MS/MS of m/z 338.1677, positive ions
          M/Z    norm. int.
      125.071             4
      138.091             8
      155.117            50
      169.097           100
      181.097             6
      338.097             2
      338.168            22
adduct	[M+H]+
formula	C17H21F2N3O2
smiles	c12c(F)cc(F)cc1CCCN2CCCN1C(=O)NC(C)(C)C1=O
instrument	Orbitrap ID-X
collision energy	20% (normalized)
